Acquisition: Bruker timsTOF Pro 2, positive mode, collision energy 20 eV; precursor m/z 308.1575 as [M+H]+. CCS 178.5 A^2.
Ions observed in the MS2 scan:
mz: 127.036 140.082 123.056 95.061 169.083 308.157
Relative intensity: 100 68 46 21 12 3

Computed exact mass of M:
307.1496
Possible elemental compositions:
C13H20F3N3O2 (-1.8 ppm), C16H19F2N3O (+2.0 ppm), C16H22FN3S (-5.3 ppm), C12H26N3O2PS (+6.1 ppm), C11H19F6N3 (+6.2 ppm); 21 CHNOPSFCl formulas within 10 ppm
So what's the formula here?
C16H19F2N3O
Major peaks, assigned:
169.083 C10H11F2+; 140.082 C6H10N3O+; 127.036 C7H5F2+; 123.056 C6H7N2O+; 95.061 C5H7N2+
Inferred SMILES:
CCCC(NC(=O)Cc1cc(C)[nH]n1)c1ccc(F)cc1F
